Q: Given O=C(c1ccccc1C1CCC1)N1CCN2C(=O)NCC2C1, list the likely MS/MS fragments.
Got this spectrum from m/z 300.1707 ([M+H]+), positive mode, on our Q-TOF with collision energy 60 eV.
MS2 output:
91.0550:999[C7H7+] 103.0550:931[C8H7+] 115.0549:374[C9H7+] 128.0629:288[C10H8+] 77.0397:285[C6H5+] 116.0627:221[C9H8+] 129.0697:219[C10H9+] 131.0500:199[C9H7O+]
CCS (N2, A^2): 171.9
